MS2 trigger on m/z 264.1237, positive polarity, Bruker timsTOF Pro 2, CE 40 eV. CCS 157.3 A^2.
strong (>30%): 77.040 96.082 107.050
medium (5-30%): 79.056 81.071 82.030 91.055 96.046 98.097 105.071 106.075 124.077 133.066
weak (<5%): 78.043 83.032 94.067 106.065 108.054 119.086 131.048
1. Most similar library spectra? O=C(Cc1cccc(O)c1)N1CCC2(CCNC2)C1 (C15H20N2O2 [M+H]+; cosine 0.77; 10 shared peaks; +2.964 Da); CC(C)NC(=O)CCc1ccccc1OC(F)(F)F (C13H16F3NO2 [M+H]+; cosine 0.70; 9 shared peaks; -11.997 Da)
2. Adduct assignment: [M+H]+
3. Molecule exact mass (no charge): 263.1158
4. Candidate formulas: C7H17N7O2S (-0.1 ppm), C14H17NO4 (+2.5 ppm), C15H18FNS (+7.7 ppm); 15 CHNOPSFCl formulas within 10 ppm
5. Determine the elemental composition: C14H17NO4
6. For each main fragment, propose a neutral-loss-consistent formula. 107.050 C7H7O+, 96.082 C6H10N+, 81.071 C6H9+, 79.056 C6H7+, 77.040 C6H5+
7. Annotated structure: C1C(COc2ccccc2)CCCN1C(=O)C(=O)O
